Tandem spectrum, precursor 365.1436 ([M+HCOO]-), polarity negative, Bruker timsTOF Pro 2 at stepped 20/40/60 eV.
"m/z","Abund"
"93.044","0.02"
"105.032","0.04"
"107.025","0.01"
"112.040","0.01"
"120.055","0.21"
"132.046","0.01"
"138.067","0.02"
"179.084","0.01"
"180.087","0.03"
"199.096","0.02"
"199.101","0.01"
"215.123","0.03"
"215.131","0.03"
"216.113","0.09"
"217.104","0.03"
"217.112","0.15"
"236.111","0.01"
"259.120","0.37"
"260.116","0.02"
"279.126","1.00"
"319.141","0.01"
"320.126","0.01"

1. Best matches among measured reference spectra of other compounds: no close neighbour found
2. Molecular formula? C13H19F3N4O2
3. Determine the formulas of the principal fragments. 279.126 C13H16FN4O2-; 259.120 C13H15N4O2-; 216.113 C12H14N3O-; 120.055 C6H6N3-
4. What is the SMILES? C1N(Cc2nccn2CC(F)(F)F)CCCC1(O)CC(N)=O
5. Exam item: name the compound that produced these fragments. 2-(3-hydroxy-1-{[1-(2,2,2-trifluoroethyl)-1H-imidazol-2-yl]methyl}piperidin-3-yl)acetamide
